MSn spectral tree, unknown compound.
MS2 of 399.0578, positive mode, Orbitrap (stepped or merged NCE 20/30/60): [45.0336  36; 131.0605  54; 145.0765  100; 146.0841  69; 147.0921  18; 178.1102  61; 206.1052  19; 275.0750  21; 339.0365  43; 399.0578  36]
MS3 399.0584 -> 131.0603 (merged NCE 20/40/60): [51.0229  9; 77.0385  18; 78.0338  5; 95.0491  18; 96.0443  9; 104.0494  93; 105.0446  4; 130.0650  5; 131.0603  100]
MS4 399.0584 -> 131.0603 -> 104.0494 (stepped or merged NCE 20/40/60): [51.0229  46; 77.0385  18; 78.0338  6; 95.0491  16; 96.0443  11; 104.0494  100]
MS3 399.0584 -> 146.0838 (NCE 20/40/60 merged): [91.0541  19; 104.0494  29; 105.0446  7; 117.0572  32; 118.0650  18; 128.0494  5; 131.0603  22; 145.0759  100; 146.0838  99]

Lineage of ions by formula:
C17H17ClFN2O4S+ -(C9H10ClFO4S)-> C8H7N2+ -(CHN)-> C7H6N+
C17H17ClFN2O4S+ -(C8H7ClFO4S)-> C9H10N2+
ADDUCT	[M+H]+
FORMULA	C17H16ClFN2O4S
SMILES	O=S(=O)(Nc1cccc2c1CCN2C(=O)COC)c1cc(F)ccc1Cl
